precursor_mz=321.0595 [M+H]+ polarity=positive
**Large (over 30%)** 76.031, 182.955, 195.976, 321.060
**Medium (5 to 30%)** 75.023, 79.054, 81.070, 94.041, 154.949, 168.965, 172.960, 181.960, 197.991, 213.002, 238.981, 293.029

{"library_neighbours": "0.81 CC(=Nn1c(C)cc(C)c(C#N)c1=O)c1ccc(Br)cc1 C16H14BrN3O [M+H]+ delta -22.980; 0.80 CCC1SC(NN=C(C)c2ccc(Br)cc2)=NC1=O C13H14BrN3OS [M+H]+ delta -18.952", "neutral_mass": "320.0524", "formula": "C15H17BrN2O", "neutral_losses": "C2H4 (ethylene) to 293.029", "smiles": "CC(=NNC(=O)C1CC12CCC2)c1ccc(Br)cc1", "instrument": "Orbitrap ID-X, MSn scans merged into one pseudo-MS2", "collision_energy": "NCE 20/30/40/60 merged"}
